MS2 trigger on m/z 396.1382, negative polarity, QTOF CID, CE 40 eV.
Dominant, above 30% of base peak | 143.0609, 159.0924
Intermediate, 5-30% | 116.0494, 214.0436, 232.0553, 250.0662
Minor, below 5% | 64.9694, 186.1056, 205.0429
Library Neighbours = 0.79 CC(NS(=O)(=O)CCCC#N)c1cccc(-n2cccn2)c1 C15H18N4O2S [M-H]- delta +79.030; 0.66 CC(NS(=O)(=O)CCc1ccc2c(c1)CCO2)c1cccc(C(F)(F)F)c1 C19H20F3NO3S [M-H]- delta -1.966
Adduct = [M-H]-
Formula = C21H23N3O3S
Fragments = 232.0553 C11H10N3OS-, 214.0436 C11H8N3S-, 159.0924 C10H11N2-, 143.0609 C9H7N2-, 116.0494 C8H6N-
Groups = sulfonamide, benzene ring, pyrazole
Smiles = n1cccn1-c1cccc(C(C)NS(=O)(=O)CCc2ccc3c(c2)CCO3)c1
